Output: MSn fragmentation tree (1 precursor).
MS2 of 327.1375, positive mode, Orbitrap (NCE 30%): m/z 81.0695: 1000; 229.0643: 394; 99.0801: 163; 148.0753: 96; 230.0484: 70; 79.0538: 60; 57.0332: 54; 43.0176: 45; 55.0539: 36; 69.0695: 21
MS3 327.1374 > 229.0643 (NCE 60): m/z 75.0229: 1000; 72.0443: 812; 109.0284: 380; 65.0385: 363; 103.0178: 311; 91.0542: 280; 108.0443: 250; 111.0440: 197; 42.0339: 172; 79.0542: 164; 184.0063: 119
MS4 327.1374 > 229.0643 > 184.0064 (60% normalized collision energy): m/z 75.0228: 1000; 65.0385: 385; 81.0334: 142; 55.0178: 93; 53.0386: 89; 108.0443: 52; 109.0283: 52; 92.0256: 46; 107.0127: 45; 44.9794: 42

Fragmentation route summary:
C15H23N2O4S+ -(C6H10O)-> C9H13N2O3S+ -(C2H7N)-> C7H6NO3S+
So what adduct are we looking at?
[M+H]+
Top-ranked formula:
C15H22N2O4S
Connectivity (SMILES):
c1ccc(C(=O)N(C)C)cc1S(=O)(=O)NC1CCCOCC1
